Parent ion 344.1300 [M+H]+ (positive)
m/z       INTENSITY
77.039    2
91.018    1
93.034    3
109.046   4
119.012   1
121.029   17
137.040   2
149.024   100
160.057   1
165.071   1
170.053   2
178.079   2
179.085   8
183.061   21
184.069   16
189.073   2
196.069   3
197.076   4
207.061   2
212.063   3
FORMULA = C19H18FNO4
FRAGMENTS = 149.024 C8H5O3+, 121.029 C7H5O2+, 109.046 C7H6F+
DIAGNOSTIC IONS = 109.046 = fluorobenzyl
SMILES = c12cccc(C(=O)N3CCOC(c4ccc(F)c(C)c4)C3)c1OCO2
INSTRUMENT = Bruker timsTOF Pro 2
COLLISION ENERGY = 60 eV
CCS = 181.2
